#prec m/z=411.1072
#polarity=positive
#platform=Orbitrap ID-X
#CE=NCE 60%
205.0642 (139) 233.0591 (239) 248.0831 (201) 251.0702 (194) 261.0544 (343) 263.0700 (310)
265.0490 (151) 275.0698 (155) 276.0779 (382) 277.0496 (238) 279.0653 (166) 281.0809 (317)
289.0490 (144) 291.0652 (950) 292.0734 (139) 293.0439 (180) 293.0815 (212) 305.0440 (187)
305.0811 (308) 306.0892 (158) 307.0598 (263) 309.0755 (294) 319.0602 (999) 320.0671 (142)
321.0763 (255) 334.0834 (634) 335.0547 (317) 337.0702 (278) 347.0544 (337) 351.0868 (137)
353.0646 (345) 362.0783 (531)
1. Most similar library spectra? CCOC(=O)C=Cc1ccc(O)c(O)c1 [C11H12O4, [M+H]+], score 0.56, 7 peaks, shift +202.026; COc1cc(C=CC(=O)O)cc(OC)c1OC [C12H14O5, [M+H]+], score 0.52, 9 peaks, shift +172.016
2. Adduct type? [M+H]+
3. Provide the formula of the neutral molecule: C22H18O8
4. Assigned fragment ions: 334.0834 C20H14O5+; 319.0602 C19H11O5+; 291.0652 C18H11O4+
5. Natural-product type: Shikimates and Phenylpropanoids / Lignans / Arylnaphthalene and aryltetralin lignans
6. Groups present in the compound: lactone, phenol, methoxy, benzene ring
7. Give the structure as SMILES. COc1cc(-c2c3c(c(O)c4cc5c(cc24)OCO5)COC3=O)cc(OC)c1OC
8. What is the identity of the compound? Dehydropodophyllotoxin
